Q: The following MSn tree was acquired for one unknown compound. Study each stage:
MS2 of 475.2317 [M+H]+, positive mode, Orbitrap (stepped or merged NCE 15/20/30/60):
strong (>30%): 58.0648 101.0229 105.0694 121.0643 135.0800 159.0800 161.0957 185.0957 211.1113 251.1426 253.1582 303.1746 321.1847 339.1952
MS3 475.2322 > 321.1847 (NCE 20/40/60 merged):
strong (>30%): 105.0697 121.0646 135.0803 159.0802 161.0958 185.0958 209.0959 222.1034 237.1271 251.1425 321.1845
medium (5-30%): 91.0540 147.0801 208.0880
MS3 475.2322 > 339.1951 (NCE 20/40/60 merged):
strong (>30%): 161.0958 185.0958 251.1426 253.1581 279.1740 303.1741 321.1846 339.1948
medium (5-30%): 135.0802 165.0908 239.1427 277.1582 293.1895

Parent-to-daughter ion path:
C26H35O8+ -(C4H10O6)-> C22H25O2+
C26H35O8+ -(C4H8O5)-> C22H27O3+
Anyone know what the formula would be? C26H34O8. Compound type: Lipids and lipid-like molecules > Steroids and steroid derivatives > Pregnane steroids. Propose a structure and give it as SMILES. CC1CC2C(C(O)CC3(C)C2CCC3(O)C(=O)COC(=O)CCC(=O)O)C2(C)C=CC(=O)C=C12. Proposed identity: Methylprednisolone hemisuccinate.
